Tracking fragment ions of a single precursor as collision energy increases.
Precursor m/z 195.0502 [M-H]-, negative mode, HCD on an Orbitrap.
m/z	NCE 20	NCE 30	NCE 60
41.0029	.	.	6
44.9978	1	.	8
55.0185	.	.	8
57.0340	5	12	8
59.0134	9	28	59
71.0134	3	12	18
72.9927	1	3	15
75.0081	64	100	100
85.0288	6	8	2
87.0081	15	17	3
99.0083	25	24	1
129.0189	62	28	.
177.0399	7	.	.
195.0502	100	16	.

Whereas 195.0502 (C6H11O7-) is the most intense fragment under gentle conditions, 75.0081 (C2H3O3-) prevails under harsh ones.
Fragments	129.0189 C5H5O4-; 99.0083 C4H3O3-; 87.0081 C3H3O3-; 75.0081 C2H3O3-; 72.9927 C2HO3-; 71.0134 C3H3O2-; 59.0134 C2H3O2-; 57.0340 C3H5O-
Formula	C6H12O7
Np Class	Carbohydrates / Saccharides / Monosaccharides
Name	gluconic acid
Smiles	O=C(O)C(O)C(O)C(O)C(O)CO
Reported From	Escherichia coli, Arabidopsis thaliana, Vicia faba and 5 more
